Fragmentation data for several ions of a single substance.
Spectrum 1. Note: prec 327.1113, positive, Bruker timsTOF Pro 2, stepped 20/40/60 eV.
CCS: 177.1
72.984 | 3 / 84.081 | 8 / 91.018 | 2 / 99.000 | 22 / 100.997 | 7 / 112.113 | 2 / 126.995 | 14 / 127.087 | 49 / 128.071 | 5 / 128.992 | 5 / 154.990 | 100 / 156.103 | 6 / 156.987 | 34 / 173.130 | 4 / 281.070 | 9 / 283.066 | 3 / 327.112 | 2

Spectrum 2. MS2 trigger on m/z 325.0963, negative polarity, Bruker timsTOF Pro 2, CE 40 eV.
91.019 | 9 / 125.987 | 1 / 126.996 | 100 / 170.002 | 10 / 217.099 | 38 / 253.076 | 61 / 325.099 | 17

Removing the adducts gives 326.1040 from 327.1113 as [M+H]+, 326.1036 from 325.0963 as [M-H]-.
FORMULA: C15H19ClN2O4
FRAGMENTS: from the [M-H]- precursor, 253.076 C12H14ClN2O2-, 217.099 C12H13N2O2-, 170.002 C7H5ClNO2-, 126.996 C6H4ClO-, 91.019 C6H3O-
SMILES: CCOC(=O)N1CCC(NC(=O)c2ccc(O)c(Cl)c2)CC1
